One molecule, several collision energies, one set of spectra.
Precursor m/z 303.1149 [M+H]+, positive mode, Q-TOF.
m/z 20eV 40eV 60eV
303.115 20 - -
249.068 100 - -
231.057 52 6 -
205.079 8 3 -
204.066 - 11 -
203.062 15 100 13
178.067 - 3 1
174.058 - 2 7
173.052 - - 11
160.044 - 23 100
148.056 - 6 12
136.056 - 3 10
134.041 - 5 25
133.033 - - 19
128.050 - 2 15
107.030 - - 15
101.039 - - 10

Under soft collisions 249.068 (C12H10FN2O3+) leads; under hard collisions 160.044 (C9H5FN2+) leads.
Fragments: 249.068 C12H10FN2O3+; 231.057 C12H8FN2O2+; 203.062 C11H8FN2O+; 173.052 C10H6FN2+; 160.044 C9H5FN2+
Formula: C16H15FN2O3
Name: cyclopropylmethyl 1-(2-fluorophenyl)-6-methyl-4-oxo-1,4-dihydropyridazine-3-carboxylate
Smiles: Cc1cc(=O)c(C(=O)OCC2CC2)nn1-c1ccccc1F
